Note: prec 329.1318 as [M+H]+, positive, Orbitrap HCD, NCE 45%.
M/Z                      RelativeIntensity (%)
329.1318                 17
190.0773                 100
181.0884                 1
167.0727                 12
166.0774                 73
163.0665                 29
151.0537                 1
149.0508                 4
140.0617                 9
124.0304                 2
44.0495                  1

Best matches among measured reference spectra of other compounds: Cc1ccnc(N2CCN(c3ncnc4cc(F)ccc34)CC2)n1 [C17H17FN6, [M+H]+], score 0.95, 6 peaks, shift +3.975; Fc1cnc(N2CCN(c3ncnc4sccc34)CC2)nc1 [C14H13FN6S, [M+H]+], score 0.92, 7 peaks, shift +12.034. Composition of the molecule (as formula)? C16H14F2N6. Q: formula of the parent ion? C16H15F2N6+. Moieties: benzene ring, piperazine, pyrimidine, aryl fluoride. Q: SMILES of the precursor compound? Fc1cnc(N2CCN(c3ncnc4ccc(F)cc34)CC2)nc1.
